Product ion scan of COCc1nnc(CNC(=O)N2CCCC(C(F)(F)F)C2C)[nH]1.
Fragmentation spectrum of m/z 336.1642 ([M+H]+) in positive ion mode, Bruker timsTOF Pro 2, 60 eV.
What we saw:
83.032; 12.0 / 85.046; 10.8 /
91.055; 38.8 / 95.030; 16.7 /
103.036; 22.5 / 105.052; 17.3 /
109.046; 100.0 / 111.061; 83.6 /
131.068; 13.3 / 132.063; 46.0 /
137.047; 33.0 / 168.100; 25.2
Ion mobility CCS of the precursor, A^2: 178.2
